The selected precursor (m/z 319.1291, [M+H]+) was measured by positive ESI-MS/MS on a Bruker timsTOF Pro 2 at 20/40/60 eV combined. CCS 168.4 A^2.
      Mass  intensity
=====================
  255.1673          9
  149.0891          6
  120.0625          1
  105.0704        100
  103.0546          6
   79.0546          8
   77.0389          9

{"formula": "C14H20F2N2O2S", "smiles": "S(=O)(=O)(Cc1ccccc1C)N1CCN(CC(F)F)CC1"}
